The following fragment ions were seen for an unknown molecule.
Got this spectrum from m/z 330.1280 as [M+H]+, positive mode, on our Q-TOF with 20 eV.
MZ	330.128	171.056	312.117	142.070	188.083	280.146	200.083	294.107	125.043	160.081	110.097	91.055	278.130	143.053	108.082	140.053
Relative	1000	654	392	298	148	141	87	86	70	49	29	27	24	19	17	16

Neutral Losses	H2O (water) to 312.117
Formula	C17H19N3O2S
Smiles	O=C(c1cc(-c2ccccc2)[nH]n1)N1CCC2CCC(C1)S2=O
